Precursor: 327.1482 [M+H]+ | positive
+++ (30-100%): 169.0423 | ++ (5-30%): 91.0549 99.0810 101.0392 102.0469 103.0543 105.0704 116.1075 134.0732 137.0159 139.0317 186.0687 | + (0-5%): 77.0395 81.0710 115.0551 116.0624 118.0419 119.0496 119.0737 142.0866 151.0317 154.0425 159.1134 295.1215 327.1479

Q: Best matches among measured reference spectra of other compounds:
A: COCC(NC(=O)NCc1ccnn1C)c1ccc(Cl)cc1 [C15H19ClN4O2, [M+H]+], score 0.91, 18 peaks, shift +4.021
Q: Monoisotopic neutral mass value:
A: 326.1397
Q: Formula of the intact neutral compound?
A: C16H23ClN2O3
Q: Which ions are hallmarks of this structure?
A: 91.0549 = benzyl/tropylium
Q: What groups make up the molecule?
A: methoxy; urea; benzene ring; aryl chloride
Q: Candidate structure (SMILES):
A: COCC(NC(=O)NCC1CCOCC1)c1ccc(Cl)cc1
Q: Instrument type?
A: Bruker timsTOF Pro 2
Q: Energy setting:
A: stepped 20/40/60 eV
Q: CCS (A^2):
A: 181.7
